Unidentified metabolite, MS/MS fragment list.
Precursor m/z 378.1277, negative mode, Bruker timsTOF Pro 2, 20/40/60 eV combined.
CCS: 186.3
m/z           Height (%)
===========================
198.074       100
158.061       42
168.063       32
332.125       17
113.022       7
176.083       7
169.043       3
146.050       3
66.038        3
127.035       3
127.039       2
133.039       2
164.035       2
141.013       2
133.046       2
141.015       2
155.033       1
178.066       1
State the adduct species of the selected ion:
[M+HCOO]-
Empirical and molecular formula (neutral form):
C17H17F2N3O2
Annotation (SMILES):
O=C(NCc1cccnc1)N1CCOC(c2ccc(F)c(F)c2)C1
